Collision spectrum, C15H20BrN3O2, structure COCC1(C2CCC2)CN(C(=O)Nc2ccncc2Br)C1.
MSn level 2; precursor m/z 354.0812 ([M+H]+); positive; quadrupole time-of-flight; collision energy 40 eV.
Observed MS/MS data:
m/z (Th),Int.,annotation
77.040,3,C6H5+
79.055,12,C6H7+
81.071,3,C6H9+
91.055,6,C7H7+
93.070,3,C7H9+
95.086,4,C7H11+
105.071,6,C8H9+
119.025,3,C6H3N2O+
120.033,4,C6H4N2O+
156.139,10,C9H18NO+
173.956,6,
198.951,100,C6H4BrN2O+
Ion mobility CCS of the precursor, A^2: 179.3
